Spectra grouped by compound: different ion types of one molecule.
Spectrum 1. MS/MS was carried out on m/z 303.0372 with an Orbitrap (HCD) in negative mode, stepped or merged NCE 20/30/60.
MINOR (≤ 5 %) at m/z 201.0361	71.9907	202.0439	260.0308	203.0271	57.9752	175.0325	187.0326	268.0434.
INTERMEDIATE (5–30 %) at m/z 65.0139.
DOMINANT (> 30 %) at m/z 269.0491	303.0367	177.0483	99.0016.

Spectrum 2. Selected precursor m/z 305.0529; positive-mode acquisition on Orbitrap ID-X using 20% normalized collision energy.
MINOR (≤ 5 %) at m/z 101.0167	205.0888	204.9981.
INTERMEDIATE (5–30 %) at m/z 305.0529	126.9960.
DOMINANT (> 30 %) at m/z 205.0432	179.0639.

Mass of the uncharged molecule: 304.0445 from 303.0372 as [M-H]-; 304.0456 from 305.0529 as [M+H]+.
Q: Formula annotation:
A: C13H12N4OS2
Q: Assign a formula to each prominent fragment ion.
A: from the [M+H]+ precursor, 205.0432 C10H9N2OS+; 179.0639 C9H11N2S+; 126.9960 C4H3N2OS+; 101.0167 C3H5N2S+
Q: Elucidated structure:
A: Cc1cc(C)c2c(N)c(C(=O)Nc3nccs3)sc2n1
